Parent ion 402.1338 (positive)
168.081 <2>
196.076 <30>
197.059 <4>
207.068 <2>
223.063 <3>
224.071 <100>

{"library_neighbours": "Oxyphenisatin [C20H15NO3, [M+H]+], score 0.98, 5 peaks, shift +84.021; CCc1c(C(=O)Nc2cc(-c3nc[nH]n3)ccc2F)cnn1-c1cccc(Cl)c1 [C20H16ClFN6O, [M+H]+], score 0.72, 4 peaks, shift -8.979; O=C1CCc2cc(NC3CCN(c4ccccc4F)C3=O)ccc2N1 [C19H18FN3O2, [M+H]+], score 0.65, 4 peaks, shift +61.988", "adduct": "[M+H]+", "formula": "C24H19NO5", "smiles": "CC(=O)Oc1ccc(C2(c3ccc(OC(C)=O)cc3)C(=O)Nc3ccccc32)cc1", "name": "Oxyphenisatin acetate", "instrument": "Orbitrap ID-X", "collision_energy": "60% (normalized)"}
